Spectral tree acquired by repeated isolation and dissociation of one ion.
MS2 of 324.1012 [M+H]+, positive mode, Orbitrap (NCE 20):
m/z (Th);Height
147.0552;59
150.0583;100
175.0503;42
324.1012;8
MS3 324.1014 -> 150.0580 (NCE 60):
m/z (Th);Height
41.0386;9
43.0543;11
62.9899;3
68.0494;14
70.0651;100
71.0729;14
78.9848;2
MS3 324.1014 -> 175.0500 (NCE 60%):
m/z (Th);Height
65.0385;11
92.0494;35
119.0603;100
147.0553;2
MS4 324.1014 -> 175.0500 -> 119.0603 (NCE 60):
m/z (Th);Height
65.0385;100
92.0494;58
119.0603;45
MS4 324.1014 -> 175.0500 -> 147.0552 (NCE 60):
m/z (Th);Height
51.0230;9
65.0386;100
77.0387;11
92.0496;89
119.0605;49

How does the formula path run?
C14H18N3O4S+ -(C9H6N2O2)-> C5H12NO2S+
C14H18N3O4S+ -(C5H11NO2S)-> C9H7N2O2+ -(C2O2)-> C7H7N2+
C14H18N3O4S+ -(C5H11NO2S)-> C9H7N2O2+ -(CO)-> C8H7N2O+
Formula	C14H17N3O4S
Smiles	CS(=O)(=O)C1CCN(C(=O)Cn2c(=O)[nH]c3ccccc32)C1
